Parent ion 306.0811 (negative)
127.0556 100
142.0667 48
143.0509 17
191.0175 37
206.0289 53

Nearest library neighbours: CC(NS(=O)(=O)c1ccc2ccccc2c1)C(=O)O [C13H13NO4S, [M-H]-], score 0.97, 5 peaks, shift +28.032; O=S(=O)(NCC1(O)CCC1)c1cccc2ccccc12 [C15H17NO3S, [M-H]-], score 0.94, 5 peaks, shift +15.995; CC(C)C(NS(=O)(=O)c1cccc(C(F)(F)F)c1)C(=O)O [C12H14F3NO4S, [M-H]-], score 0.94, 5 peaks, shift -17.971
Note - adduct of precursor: [M-H]-
From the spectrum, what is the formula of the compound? C15H17NO4S
Interpreted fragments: 206.0289 C10H8NO2S-, 191.0175 C10H7O2S-, 127.0556 C10H7-
What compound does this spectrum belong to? (2R)-3-methyl-2-(naphthalene-2-sulfonamido)butanoic acid
Predicted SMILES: C(C)(C)C(NS(=O)(=O)c1ccc2ccccc2c1)C(=O)O
MS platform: Bruker timsTOF Pro 2
Collision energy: 40 eV
CCS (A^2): 170.7
